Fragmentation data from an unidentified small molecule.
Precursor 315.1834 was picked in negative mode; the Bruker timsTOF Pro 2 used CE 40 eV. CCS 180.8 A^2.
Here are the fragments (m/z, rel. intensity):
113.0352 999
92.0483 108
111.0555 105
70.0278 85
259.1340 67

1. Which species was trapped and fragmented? [M-H]-
2. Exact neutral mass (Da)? 316.1899
3. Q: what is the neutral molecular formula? C17H24N4O2
4. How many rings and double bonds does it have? 8
5. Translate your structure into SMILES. Cc1noc(C)c1NC(=O)NCC(Nc1ccccc1)C(C)C
